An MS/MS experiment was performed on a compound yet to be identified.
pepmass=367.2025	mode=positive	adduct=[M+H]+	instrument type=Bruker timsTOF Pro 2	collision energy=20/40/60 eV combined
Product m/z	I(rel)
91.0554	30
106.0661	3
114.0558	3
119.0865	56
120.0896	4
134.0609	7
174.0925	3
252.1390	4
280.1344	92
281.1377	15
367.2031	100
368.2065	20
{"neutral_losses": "C4H9NO (morpholine) to 280.1344", "formula": "C22H26N2O3", "rdbe": "11", "groups": "amide, benzene ring, morpholine", "smiles": "C(C)(C)(C(=O)Nc1cccc(C(=O)N2CCOCC2)c1C)c1ccccc1"}
